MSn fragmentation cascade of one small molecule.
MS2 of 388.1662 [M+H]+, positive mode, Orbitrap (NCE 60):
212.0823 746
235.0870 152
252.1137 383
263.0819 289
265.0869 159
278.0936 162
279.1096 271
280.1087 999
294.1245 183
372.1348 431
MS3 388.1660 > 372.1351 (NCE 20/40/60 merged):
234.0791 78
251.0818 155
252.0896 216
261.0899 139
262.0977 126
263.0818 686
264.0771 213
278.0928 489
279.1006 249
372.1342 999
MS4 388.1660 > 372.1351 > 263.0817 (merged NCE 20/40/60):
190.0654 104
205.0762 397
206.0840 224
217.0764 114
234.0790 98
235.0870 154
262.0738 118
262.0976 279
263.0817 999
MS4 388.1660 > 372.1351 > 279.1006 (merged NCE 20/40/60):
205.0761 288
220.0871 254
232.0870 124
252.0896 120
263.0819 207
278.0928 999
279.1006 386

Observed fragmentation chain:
C23H22N3O3+ -(CH4)-> C22H18N3O3+ -(C6H7NO)-> C16H11N2O2+
{"formula": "C23H21N3O3", "name": "APS-2-79", "smiles": "COc1cc2ncnc(Nc3ccc(Oc4ccccc4)cc3C)c2cc1OC"}
